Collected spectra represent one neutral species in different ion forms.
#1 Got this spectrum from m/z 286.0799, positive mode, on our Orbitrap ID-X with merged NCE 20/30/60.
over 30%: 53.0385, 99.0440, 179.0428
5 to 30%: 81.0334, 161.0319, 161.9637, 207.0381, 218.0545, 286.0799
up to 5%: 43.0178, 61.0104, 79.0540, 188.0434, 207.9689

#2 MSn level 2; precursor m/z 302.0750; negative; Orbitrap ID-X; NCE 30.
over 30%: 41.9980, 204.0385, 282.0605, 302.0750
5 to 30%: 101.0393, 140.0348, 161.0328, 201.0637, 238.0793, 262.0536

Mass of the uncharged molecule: 303.0832 from 286.0799 as [M+H-H2O]+; 303.0823 from 302.0750 as [M-H]-.
{"formula": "C12H12F3N3O3", "fragments": "from the [M-H]- precursor, 238.0793 C11H10F2N3O-, 204.0385 C7H5F3N3O-, 161.0328 C6H4F3N2-, 140.0348 C6H6NO3-, 41.9980 CNO-", "smiles": "Cc1cc(C(F)(F)F)nc(C(=O)NCC2(C(=O)O)CC2)n1"}
